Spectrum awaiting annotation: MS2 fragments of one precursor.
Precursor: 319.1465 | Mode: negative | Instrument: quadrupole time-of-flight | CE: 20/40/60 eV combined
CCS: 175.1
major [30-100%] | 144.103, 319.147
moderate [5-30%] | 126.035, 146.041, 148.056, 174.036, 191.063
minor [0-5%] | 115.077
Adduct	[M-H]-
Precursor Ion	C17H20FN2O3-
Formula	C17H21FN2O3
Rdbe	8
Smiles	CCC(CC)(CNC(=O)Cc1c[nH]c2ccc(F)cc12)C(=O)O
